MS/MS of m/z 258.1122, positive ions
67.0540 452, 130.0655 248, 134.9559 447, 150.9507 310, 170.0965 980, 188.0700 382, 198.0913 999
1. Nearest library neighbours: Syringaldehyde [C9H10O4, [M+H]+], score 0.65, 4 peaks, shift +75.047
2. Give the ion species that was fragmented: [M+H-H2O]+
3. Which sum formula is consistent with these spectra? C15H17NO4
4. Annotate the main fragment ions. 198.0913 C13H12NO+; 188.0700 C11H10NO2+; 170.0965 C12H12N+; 130.0655 C9H8N+; 67.0540 C5H7+
5. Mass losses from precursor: C2H4O2 (acetic acid) to 198.0913
6. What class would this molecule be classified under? Amino acids, peptides, and analogues
7. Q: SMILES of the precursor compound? O=Cc1ccc(NC(C=CC=CCO)CC(=O)O)cc1
8. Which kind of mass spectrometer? Orbitrap ID-X
9. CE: NCE 30%
